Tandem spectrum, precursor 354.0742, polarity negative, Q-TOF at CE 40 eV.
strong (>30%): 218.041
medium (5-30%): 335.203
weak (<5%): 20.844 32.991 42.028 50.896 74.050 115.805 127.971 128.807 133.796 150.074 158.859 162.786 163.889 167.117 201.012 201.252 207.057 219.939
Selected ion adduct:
[M-H]-
Mass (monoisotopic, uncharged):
355.0814
Proposed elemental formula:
C12H16F3N3O4S
Which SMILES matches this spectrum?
C(=O)(NCCNS(=O)(=O)N(C)C)c1ccc(OC(F)(F)F)cc1
